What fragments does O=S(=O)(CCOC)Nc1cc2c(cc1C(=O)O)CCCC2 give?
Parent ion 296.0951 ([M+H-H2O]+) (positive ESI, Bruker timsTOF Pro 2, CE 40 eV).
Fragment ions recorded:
(220.043 53) [C11H10NO2S+] (200.108 8) (175.100 22) [C11H13NO+] (173.084 64) [C11H11NO+] (172.076 16) [C11H10NO+] (147.105 100) [C10H13N+] (146.097 44) [C10H12N+] (145.089 19) [C10H11N+] (145.053 18) [C9H7NO+] (144.081 28) [C10H10N+] (130.066 54) [C9H8N+] (128.063 6) [C10H8+] (120.996 11) [C3H5O3S+] (119.074 46) [C8H9N+] (118.078 9) [C9H10+] (118.042 5) [C8H6O+] (117.070 12) [C9H9+] (117.058 18) [C8H7N+] (106.066 6) [C7H8N+] (91.054 5) [C7H7+]
Ion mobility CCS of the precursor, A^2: 168.9
